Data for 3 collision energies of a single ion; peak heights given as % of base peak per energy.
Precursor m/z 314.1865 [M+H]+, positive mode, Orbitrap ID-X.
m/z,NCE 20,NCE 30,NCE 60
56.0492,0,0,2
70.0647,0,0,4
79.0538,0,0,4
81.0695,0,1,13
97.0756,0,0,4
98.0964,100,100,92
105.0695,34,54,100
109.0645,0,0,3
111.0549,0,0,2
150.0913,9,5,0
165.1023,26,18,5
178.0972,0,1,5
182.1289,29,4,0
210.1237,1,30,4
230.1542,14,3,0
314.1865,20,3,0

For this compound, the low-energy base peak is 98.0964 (C6H12N+) and the high-energy base peak is 105.0695 (C8H9+).
FORMULA: C18H23N3O2
SMILES: Cc1noc(C2(NC(=O)Cc3ccccc3C)CCCCC2)n1
